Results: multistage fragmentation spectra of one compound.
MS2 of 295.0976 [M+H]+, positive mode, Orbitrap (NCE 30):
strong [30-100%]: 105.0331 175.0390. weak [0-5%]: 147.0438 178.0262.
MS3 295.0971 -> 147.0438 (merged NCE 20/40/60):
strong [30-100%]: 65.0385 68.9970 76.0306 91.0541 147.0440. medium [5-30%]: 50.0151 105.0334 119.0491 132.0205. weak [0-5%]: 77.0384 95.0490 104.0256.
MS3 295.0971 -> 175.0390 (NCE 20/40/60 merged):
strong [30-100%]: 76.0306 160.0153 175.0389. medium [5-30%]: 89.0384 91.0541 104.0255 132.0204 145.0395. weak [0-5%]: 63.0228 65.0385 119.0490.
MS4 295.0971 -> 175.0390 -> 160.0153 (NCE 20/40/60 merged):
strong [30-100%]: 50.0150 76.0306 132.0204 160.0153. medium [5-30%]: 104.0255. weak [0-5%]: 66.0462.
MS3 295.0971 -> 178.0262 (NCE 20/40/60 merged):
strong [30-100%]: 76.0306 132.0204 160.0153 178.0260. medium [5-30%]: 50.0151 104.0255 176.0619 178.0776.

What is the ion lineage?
C18H15O4+ -(C9H8O2)-> C9H7O2+
C18H15O4+ -(C8H8O)-> C10H7O3+ -(CH3)-> C9H4O3+
formula	C18H14O4
class	Linear 1,3-diarylpropanoids
name	Pongamol
smiles	COc1c(C(=O)CC(=O)c2ccccc2)ccc2occc12
